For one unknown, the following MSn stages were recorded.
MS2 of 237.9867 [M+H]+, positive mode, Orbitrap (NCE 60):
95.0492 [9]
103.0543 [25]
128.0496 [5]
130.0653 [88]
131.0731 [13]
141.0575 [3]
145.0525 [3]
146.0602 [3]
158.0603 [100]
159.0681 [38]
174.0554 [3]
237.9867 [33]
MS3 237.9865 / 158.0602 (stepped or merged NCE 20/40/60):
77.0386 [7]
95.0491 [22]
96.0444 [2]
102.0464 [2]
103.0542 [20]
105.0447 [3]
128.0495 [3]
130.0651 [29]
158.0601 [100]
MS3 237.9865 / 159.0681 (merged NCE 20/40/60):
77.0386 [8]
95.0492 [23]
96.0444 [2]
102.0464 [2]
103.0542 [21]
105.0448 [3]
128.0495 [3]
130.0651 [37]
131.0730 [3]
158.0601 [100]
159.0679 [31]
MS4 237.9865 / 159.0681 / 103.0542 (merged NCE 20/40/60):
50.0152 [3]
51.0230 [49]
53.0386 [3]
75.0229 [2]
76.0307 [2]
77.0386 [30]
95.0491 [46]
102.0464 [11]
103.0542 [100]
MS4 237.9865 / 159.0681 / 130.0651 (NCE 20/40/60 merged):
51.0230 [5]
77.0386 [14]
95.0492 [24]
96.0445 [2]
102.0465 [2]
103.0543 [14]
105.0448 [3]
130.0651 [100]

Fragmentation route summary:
C10H9BrNO+, minus BrH gives C10H8NO+
C10H9BrNO+, minus Br gives C10H9NO+, minus CHO gives C9H8N+
Q: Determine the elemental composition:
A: C10H8BrNO
Q: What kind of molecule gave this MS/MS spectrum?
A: Organoheterocyclic compounds > Quinolines and derivatives > Haloquinolines
Q: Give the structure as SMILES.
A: Cc1cc(Br)c(O)c2ncccc12
Q: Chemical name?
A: Tilbroquinol
